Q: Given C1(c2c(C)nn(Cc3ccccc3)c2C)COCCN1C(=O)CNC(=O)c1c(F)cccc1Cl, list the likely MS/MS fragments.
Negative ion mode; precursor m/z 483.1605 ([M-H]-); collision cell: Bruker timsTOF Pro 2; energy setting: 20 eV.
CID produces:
100.0040   0.08
128.9913   0.21 [C6H3ClF-]
136.0646   0.02
227.1198   0.35
353.1631   1.00 [C19H21N4O3-]
483.1608   0.25 [C25H25ClFN4O3-]
